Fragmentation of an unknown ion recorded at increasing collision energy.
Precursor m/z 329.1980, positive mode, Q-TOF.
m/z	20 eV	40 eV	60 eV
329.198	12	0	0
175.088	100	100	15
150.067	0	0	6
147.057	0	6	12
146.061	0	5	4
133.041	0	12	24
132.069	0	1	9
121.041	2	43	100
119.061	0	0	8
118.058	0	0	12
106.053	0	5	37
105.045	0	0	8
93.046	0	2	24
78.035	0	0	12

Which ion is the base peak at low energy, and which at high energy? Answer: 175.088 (C10H11N2O+) and 121.041 (C6H5N2O+), respectively.
{"adduct": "[M+H]+", "fragments": "175.088 C10H11N2O+, 147.057 C8H7N2O+, 133.041 C7H5N2O+, 121.041 C6H5N2O+, 106.053 C6H6N2+, 93.046 C5H5N2+, 78.035 C5H4N+", "formula": "C18H24N4O2", "smiles": "O=C1CCC(NC(=O)c2ccc(NCC3CC3)nc2)C(C2CC2)N1"}
